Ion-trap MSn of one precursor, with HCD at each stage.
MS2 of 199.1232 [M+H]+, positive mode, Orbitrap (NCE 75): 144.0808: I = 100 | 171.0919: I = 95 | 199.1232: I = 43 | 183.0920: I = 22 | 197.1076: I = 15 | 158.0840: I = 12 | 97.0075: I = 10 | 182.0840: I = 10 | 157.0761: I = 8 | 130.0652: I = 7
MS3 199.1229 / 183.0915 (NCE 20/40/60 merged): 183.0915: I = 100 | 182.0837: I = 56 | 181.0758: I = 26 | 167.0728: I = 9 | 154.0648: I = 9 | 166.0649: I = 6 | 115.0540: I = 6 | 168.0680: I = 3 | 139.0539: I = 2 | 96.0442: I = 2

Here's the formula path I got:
C13H15N2+, minus CH4 gives C12H11N2+
FORMULA: C13H14N2
CLASS: Quinolines and derivatives / Benzoquinolines
SMILES: Nc1c2c(nc3ccccc13)CCCC2
NAME: Tacrine
